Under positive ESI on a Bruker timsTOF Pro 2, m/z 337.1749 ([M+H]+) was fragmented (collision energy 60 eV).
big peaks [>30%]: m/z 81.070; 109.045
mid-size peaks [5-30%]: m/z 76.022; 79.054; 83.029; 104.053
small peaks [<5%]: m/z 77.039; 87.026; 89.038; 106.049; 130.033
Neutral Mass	336.1672
Precursor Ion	C18H26FN2OS+
Fragments	109.045 C7H6F+, 104.053 C4H10NS+, 81.070 C6H9+
Diagnostic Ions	109.045 = fluorobenzyl; 77.039 = phenyl
Formula	C18H25FN2OS
Rdbe	7
Groups	amide; secondary amine; thioether; benzene ring; aryl fluoride
Smiles	c1(CNC2CCC(C(=O)N3CCSCC3)CC2)cccc(F)c1
